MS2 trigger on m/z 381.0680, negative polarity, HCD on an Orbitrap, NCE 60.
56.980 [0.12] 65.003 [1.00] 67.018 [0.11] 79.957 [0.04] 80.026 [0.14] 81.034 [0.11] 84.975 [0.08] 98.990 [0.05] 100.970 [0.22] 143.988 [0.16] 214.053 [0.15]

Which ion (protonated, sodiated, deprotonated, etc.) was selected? [M-H]-
Elemental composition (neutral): C17H19ClN2O4S
Detected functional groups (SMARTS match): amide, sulfonamide, benzene ring, pyrrolidine, furan, aryl chloride
Predicted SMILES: Cc1ccc(Cl)cc1NC(=O)c1cc(S(=O)(=O)N2CCCC2)c(C)o1
